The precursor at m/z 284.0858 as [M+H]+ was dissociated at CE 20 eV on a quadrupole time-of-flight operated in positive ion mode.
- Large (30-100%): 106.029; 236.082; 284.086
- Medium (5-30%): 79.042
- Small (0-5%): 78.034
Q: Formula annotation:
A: C15H13N3OS
Q: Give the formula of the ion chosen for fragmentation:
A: C15H14N3OS+
Q: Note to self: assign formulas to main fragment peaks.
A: 236.082 C14H10N3O+; 79.042 C5H5N+; 78.034 C5H4N+
Q: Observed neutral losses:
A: CH4S (methanethiol) to 236.082
Q: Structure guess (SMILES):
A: CSCc1ccc(-c2noc(-c3ccncc3)n2)cc1
